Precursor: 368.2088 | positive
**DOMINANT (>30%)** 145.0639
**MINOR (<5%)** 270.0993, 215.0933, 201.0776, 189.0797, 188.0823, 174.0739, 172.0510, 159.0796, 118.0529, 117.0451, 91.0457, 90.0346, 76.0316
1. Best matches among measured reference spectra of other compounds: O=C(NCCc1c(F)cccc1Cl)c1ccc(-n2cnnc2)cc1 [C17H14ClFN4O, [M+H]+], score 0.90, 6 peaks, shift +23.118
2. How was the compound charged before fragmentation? [M+H]+
3. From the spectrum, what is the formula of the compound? C20H25N5O2
4. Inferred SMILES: O=C1NCCN(C(=O)c2ccc(-n3cnnc3)cc2)C1CC1CCCCC1
5. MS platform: Bruker timsTOF Pro 2
6. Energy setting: 60 eV
7. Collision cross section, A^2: 201.8
